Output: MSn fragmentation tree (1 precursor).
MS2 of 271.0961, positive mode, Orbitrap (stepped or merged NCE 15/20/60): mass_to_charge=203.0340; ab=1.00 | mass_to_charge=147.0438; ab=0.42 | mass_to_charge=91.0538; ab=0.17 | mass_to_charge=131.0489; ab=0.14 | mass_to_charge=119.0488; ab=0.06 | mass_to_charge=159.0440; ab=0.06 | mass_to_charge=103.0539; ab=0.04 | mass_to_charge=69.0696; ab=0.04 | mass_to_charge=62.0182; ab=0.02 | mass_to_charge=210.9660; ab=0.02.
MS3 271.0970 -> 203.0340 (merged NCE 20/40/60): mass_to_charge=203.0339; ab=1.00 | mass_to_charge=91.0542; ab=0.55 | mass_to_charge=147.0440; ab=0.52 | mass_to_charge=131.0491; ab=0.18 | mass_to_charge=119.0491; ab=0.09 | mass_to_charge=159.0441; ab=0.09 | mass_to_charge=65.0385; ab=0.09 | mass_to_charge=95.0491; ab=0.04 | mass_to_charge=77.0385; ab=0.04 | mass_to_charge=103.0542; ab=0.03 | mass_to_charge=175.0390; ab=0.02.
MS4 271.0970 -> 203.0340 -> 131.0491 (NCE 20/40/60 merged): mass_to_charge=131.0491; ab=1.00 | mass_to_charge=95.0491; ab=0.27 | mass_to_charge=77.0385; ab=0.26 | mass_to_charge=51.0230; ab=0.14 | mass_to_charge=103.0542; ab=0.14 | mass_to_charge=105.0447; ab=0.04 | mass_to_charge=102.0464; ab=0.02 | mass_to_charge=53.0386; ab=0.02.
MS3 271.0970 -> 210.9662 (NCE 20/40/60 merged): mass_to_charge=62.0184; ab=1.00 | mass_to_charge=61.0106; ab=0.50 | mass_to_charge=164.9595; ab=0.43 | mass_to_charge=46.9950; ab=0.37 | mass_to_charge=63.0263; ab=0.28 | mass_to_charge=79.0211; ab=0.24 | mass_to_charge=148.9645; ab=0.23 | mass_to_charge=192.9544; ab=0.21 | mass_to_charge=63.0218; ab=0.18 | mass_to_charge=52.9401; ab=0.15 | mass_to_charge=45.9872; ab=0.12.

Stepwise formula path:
C16H15O4+ -(C5H8)-> C11H7O4+
Q: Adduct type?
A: [M+H]+
Q: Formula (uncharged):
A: C16H14O4
Q: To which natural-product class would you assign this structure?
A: Shikimates and Phenylpropanoids / Coumarins
Q: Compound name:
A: Isoimperatorin
Q: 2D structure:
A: CC(C)=CCOc1c2ccoc2cc2oc(=O)ccc12
Q: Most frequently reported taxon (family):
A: Apiaceae
